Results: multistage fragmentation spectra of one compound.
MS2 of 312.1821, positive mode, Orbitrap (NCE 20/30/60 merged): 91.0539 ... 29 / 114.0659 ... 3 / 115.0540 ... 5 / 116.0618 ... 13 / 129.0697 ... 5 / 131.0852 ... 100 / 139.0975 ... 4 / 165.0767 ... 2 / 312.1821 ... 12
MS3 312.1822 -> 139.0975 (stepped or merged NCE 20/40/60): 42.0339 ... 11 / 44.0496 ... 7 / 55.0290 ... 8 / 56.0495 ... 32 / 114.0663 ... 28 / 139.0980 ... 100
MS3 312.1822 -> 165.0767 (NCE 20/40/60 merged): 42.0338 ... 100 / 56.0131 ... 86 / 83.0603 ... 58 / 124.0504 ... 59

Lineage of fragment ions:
C17H22N5O+ -(C11H11NO)-> C6H11N4+
C17H22N5O+ -(C10H13N)-> C7H9N4O+
How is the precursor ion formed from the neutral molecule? [M+H-H2O]+. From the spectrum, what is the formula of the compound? C17H23N5O2. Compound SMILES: Cc1nc2n(n1)CCN(C(=O)NCc1ccc(C(C)(C)O)cc1)C2.
